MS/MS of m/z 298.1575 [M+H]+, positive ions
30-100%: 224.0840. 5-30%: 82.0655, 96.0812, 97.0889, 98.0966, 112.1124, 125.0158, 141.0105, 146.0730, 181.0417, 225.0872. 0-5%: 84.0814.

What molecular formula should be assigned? C16H24ClNO2
Deduce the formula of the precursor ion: C16H25ClNO2+
Functional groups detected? alcohol, tertiary amine, benzene ring, piperidine, aryl chloride
Translate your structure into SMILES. CC(C)(O)CCN1CCC(Oc2ccccc2Cl)CC1
Can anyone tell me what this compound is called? 4-[4-(2-chlorophenoxy)piperidin-1-yl]-2-methylbutan-2-ol
Which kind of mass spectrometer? Bruker timsTOF Pro 2
Which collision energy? 40 eV
CCS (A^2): 170.8
